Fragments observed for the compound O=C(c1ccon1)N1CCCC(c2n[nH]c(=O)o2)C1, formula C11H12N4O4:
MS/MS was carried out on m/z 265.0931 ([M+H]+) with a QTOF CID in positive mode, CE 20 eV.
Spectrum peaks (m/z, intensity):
- Dominant, > 30 %: 179.082 [C9H11N2O2+]; 207.077; 265.094 [C11H13N4O4+]
- Intermediate, 5–30 %: 94.066 [C6H8N+]; 96.008 [C4H2NO2+]; 138.056 [C7H8NO2+]; 168.077 [C7H10N3O2+]; 189.067; 196.072 [C8H10N3O3+]
- Minor, ≤ 5 %: 110.061 [C6H8NO+]; 113.060; 125.035 [C5H5N2O2+]; 148.088; 151.088 [C8H11N2O+]; 153.067 [C7H9N2O2+]; 154.062 [C6H8N3O2+]; 164.090
